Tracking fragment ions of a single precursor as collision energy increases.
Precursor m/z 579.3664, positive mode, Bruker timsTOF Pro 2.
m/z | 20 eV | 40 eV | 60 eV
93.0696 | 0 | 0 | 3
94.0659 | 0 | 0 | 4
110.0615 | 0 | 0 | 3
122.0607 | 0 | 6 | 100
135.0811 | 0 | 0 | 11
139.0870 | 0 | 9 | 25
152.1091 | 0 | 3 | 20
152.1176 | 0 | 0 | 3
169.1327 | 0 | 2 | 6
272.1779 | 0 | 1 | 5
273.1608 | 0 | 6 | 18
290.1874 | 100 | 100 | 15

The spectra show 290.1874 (C16H24N3O2+) as the strongest signal at low energy, with 122.0607 (C7H8NO+) taking its place at high energy.
Adduct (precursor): [2M+H]+. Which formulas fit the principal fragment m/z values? 290.1874 C16H24N3O2+, 152.1091 C9H14NO+, 139.0870 C7H11N2O+, 135.0811 C9H11O+, 122.0607 C7H8NO+. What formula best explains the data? C16H23N3O2. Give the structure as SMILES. Cc1c[nH]c(=O)c(CNC(=O)C2CC23CCC(N)CC3)c1. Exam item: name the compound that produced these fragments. 6-amino-N-[(5-methyl-2-oxo-1,2-dihydropyridin-3-yl)methyl]spiro[2.5]octane-1-carboxamide.
